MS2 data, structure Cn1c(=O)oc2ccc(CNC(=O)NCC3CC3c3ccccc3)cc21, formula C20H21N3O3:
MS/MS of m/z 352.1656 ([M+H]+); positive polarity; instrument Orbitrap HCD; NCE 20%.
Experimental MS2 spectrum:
m/z	I(rel)
131.0856	75
148.1122	100
154.0975	3
162.0551	24
174.0916	2
205.0611	9
